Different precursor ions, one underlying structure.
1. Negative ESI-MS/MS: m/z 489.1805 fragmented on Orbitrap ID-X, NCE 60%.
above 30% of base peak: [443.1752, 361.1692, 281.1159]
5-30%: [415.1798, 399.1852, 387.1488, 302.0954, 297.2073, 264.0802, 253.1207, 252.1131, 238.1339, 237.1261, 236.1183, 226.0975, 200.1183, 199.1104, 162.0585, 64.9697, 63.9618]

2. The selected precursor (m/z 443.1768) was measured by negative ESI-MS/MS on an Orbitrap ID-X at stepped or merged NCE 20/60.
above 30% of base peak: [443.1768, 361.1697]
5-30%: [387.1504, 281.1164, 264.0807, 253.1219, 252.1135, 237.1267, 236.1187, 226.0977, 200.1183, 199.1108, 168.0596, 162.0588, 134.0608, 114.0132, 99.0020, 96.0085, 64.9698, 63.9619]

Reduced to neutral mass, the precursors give 444.1823 from 489.1805 as [M+HCOO]-, 444.1841 from 443.1768 as [M-H]-.
Identify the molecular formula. C22H28N4O4S. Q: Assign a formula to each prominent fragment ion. from the [M-H]- precursor, 361.1697 C18H25N4O2S-; 264.0807 C12H14N3O2S-; 226.0977 C13H12N3O-; 162.0588 C6H12NO2S-; 64.9698 HO2S-. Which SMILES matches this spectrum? CCc1nn2c(c1-c1ccc(C)c(S(=O)(=O)N3CCCCCC3)c1)NC(=O)CCC2=O. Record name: 3-[3-(AZEPANE-1-SULFONYL)-4-METHYLPHENYL]-2-ETHYL-4H,5H,6H,7H,8H-PYRAZOLO[1,5-A][1,3]DIAZEPINE-5,8-DIONE.
